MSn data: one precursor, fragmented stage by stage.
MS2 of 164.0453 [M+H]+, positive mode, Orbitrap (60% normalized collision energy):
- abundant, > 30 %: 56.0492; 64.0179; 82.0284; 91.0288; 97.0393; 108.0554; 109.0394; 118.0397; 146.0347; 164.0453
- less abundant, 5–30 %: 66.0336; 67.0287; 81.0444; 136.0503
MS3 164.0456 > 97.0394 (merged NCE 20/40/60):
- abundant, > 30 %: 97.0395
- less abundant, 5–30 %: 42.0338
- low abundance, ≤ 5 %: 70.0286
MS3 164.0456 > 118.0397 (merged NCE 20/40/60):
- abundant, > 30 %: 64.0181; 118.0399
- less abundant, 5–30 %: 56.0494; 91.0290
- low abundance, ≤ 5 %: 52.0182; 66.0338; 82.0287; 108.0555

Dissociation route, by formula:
C7H6N3O2+ -(CH2O2)-> C6H4N3+
1. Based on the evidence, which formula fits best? C7H5N3O2
2. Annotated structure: O=C(O)c1cnn2cccnc12
